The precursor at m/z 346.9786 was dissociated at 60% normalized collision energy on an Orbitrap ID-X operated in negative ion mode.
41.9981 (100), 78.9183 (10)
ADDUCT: [M-H]-
FORMULA: C13H9BrN4O3
PRECURSOR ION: C13H8BrN4O3-
FRAGMENTS: 78.9183 Br-, 41.9981 CNO-
DIAGNOSTIC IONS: 78.9183 = bromide, 41.9981 = cyanate
NAME: Azumolene
SMILES: O=C1CN(N=Cc2ncc(-c3ccc(Br)cc3)o2)C(=O)N1
